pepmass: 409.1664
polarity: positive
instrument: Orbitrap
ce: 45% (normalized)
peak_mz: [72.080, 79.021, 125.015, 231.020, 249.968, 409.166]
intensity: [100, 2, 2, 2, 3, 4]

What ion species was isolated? [M+Na]+
Neutral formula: C20H26N4O2S
PRECURSOR_FORMULA: C20H26N4NaO2S+
The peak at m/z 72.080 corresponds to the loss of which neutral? C16H16N3NaO2S
Enter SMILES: c1(=O)nc(SCC(=O)NCc2ccccc2)c2c(n1CCN(C)C)CCC2
